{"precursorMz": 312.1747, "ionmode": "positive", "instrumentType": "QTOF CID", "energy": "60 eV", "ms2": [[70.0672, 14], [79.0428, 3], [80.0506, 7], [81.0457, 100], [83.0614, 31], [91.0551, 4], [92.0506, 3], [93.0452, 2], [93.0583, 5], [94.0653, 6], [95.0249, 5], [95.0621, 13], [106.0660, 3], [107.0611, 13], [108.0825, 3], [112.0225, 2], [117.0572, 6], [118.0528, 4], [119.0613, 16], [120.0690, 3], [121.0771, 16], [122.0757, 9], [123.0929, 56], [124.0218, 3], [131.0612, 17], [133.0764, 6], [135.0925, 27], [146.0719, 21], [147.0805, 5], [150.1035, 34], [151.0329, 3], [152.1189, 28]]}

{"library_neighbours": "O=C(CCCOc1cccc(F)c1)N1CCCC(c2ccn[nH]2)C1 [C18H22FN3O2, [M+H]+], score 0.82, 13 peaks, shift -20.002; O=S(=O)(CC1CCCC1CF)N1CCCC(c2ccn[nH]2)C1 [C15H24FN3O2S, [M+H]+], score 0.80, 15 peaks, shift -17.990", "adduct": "[M+H]+", "formula": "C15H25N3O2S", "fragments": "152.1189 C8H14N3+; 150.1035 C8H12N3+; 123.0929 C7H11N2+; 83.0614 C4H7N2+; 81.0457 C4H5N2+", "smiles": "CC1CC(C)(CS(=O)(=O)N2CCCC(c3ccn[nH]3)C2)C1"}
